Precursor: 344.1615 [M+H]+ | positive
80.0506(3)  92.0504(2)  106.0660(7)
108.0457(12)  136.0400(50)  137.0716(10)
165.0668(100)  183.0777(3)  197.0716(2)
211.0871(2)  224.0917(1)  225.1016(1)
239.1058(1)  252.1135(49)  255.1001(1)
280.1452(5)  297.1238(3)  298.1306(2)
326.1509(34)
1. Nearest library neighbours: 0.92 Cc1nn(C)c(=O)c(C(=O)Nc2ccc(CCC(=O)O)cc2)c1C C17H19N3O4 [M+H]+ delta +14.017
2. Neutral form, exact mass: 343.1532
3. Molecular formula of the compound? C18H21N3O4
4. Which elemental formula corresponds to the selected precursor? C18H22N3O4+
5. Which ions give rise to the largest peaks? 326.1509 C18H20N3O3+, 252.1135 C15H14N3O+, 165.0668 C8H9N2O2+, 136.0400 C7H6NO2+, 108.0457 C6H6NO+
6. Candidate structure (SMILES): Cc1nn(C)c(=O)c(C(=O)Nc2ccc(CC(C)C(=O)O)cc2)c1C
7. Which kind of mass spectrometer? Bruker timsTOF Pro 2
8. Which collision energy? 40 eV
9. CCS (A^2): 182.1
